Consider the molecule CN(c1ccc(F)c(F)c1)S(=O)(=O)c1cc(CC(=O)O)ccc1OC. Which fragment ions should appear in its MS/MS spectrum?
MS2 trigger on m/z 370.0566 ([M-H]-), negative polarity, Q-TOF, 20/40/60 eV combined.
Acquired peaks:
77.039:4
105.034:32
119.050:63
121.027:4
142.045:32
168.996:75
184.019:47
185.017:3
206.011:3
212.051:2
212.086:8
227.073:35
242.100:24
262.104:3
291.035:9
291.053:5
304.050:3
306.060:4
311.044:100
CCS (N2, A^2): 183.8
